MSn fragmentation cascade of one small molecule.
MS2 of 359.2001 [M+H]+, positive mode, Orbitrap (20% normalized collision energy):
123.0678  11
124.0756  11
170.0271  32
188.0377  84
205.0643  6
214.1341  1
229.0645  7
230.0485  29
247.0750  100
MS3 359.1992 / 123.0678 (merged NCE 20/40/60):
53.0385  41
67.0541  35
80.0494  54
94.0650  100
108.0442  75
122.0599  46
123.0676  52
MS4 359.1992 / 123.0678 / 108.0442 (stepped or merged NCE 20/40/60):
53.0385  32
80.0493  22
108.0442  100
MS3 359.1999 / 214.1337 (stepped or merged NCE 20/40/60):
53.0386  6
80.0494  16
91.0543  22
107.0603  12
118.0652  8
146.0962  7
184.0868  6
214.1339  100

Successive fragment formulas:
C17H31N2O4S+, minus C10H22NO3S gives C7H9NO+, minus CH3 gives C6H6NO+
{"formula": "C17H30N2O4S", "smiles": "C(=O)(NC(C)(C)CC(C)(C)C)C1CCS(=O)(=O)C12CN(C(C)=O)C2"}
